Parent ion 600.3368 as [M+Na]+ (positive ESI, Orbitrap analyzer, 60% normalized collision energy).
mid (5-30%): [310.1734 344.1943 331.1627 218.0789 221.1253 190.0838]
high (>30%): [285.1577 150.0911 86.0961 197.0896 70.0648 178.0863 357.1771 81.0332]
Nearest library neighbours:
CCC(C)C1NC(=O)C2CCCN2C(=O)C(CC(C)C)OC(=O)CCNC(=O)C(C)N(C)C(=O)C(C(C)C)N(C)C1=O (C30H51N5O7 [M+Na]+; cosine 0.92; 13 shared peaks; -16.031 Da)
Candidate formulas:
C29H47N5O7 (+0.1 ppm), C28H55Cl2F2NO4 (-0.1 ppm), C28H50F3N5S2 (+2.8 ppm), C24H48ClF4N7O2 (-3.2 ppm); 106 CHNOPSFCl formulas within 5 ppm
Formula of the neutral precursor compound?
C29H47N5O7
Characteristic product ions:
86.0961 = leucine/isoleucine immonium, 70.0648 = pyrrolinium (proline/pyrrolidine immonium)
To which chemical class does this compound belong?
Peptidomimetics / Depsipeptides
Functional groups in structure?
lactone, lactam, pyrrolidine
Structure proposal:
C=CCC1OC(=O)CCNC(=O)C(C)N(C)C(=O)C(C(C)C)N(C)C(=O)C(C(C)CC)NC(=O)C2CCCN2C1=O
Compound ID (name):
Destruxin A
